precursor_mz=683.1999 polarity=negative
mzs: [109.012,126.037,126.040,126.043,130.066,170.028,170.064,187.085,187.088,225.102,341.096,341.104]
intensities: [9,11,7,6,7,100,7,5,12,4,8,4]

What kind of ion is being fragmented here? [2M-H]-
Formula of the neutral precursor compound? C18H18N2O3S
Annotated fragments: 187.088 C11H11N2O-, 170.028 C7H8NO2S-, 126.037 C6H8NS-
Can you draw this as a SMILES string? Cc1cccc2c(CC(=O)NC(CC(=O)O)c3cccs3)c[nH]c12
Title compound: 3-[2-(7-methyl-1H-indol-3-yl)acetamido]-3-(thiophen-2-yl)propanoic acid
MS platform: Bruker timsTOF Pro 2
CE: 60 eV
CCS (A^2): 245.9
